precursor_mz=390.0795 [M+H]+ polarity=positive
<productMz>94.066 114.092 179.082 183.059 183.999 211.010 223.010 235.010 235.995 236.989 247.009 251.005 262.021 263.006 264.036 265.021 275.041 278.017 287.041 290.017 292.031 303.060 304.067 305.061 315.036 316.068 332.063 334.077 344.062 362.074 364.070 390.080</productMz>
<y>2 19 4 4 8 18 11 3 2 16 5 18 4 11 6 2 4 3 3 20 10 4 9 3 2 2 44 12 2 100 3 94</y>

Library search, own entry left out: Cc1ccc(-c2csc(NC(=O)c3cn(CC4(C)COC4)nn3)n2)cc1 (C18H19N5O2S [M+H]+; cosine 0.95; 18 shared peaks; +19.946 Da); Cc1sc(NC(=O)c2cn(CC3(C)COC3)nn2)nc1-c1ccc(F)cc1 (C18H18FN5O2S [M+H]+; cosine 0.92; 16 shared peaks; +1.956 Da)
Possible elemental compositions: C12H13F2N7O4S (+1.1 ppm), C12H11ClF3N9O (-1.3 ppm), C17H16ClN5O2S (+2.3 ppm); 169 CHNOPSFCl formulas within 10 ppm
Empirical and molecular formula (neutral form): C17H16ClN5O2S
Main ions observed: 236.989 C10H6ClN2OS+, 211.010 C9H8ClN2S+
What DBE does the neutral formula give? 12
SMILES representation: CC1(Cn2cc(C(=O)Nc3nc(-c4ccccc4Cl)cs3)nn2)COC1
What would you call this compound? N-[4-(2-chlorophenyl)-1,3-thiazol-2-yl]-1-[(3-methyloxetan-3-yl)methyl]-1H-1,2,3-triazole-4-carboxamide
Instrument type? Bruker timsTOF Pro 2
Energy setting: 20 eV
CCS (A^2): 196.5
